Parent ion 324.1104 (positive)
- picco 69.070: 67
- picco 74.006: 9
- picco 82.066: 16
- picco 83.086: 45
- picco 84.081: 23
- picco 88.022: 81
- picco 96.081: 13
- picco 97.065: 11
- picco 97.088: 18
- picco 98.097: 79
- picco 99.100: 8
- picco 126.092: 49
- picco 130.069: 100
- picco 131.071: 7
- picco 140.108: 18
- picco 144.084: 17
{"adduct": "[M+H]+", "formula": "C11H16F3N5OS", "fragments": "130.069 C6H12NS+; 126.092 C7H12NO+; 98.097 C6H12N+; 97.088 C6H11N+; 88.022 C3H6NS+; 84.081 C5H10N+; 83.086 C6H11+; 69.070 C5H9+", "smiles": "CC1CCN(C(=O)CSc2nnnn2CC(F)(F)F)CC1", "instrument": "Bruker timsTOF Pro 2", "collision_energy": "60 eV", "ccs": "167.4"}
